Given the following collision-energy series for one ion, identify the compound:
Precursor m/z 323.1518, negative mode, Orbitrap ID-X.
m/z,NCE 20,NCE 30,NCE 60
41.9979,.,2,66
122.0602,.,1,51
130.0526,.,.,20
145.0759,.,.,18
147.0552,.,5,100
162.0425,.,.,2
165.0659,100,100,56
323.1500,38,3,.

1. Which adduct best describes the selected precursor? [M-H]-
2. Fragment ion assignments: 147.0552 C8H7N2O-, 145.0759 C9H9N2-, 130.0526 C8H6N2-, 122.0602 C7H8NO-, 41.9979 CNO-
3. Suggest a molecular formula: C18H20N4O2
4. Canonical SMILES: C(Cc1nc2ccccc2n1C)NC(=O)c1c(C)cc(C)[nH]c1=O
